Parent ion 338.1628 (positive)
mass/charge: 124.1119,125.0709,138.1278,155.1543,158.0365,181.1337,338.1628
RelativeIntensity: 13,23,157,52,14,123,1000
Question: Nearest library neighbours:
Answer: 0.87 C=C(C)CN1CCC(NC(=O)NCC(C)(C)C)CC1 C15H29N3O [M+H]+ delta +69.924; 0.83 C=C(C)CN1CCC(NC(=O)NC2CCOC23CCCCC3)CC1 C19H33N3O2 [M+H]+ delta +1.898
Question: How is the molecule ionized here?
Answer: [M+H]+
Question: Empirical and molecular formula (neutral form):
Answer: C17H24ClN3O2
Question: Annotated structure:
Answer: COc1ccc(Cl)cc1NC(=O)NC1CC2CCCC(C1)N2C
Question: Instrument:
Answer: Orbitrap ID-X
Question: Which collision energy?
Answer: NCE 20%
